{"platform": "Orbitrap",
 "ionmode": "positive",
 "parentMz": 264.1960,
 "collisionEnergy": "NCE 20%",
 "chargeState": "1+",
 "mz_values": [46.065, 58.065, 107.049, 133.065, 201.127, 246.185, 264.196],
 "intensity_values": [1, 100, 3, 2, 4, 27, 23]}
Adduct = [M+H]+
Neutral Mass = 263.1885
Formula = C16H25NO2
Name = Desvenlafaxine
Smiles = C1CCCC(O)(C(CN(C)C)c2ccc(O)cc2)C1
